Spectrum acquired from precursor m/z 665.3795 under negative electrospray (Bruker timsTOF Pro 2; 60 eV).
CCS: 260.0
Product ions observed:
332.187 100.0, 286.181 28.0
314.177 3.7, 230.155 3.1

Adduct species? [2M-H]-. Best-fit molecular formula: C19H27NO4. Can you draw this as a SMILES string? C1(C)(C)CCC(C)(C)c2ccc(C(=O)NCC(C)(O)C(=O)O)cc21. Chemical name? 2-hydroxy-2-methyl-3-[(5,5,8,8-tetramethyl-5,6,7,8-tetrahydronaphthalen-2-yl)formamido]propanoic acid.
